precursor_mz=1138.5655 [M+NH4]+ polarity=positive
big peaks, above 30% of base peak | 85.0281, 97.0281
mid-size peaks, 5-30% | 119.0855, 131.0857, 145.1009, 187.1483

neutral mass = 1120.5302
formula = C53H84O25
precursor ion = C53H88NO25+
fragments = 97.0281 C5H5O2+, 85.0281 C4H5O2+
class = Lipids and lipid-like molecules > Prenol lipids > Terpene glycosides
np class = Terpenoids / Triterpenoids / Oleanane triterpenoids
smiles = CC1(C)CCC2(C(=O)OC3OC(COC4OC(CO)C(O)C(O)C4O)C(O)C(OC4OC(CO)C(O)C(O)C4O)C3O)C(O)CC3(C)C(=CCC4C5(C)CCC(OC6OCC(O)C(O)C6O)C(C)(C(=O)O)C5CCC43C)C2C1
name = Saponarioside G
main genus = Saponaria
instrument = Orbitrap ID-X
collision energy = NCE 60
